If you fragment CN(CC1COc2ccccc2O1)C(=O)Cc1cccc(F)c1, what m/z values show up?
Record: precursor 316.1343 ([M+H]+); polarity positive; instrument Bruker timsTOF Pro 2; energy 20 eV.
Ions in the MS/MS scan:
5-30% at m/z 109.045 [C7H6F+].
>30% at m/z 180.103 316.135 [C18H19FNO3+].
Ion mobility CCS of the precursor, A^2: 167.4
